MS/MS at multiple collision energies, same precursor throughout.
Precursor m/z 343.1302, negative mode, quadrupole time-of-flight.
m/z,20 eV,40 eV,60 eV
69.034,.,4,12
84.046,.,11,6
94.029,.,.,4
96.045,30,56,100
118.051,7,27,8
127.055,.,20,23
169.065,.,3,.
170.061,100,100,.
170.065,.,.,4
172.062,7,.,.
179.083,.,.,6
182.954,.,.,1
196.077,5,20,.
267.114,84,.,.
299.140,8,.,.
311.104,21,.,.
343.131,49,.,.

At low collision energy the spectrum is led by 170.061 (C11H8NO-); at high energy, 96.045 (C5H6NO-) takes over.
Q: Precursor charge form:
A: [M-H]-
Q: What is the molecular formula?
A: C18H20N2O5
Q: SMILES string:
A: COCC(NC(=O)CCNC(=O)c1ccc2ccccc2c1)C(=O)O
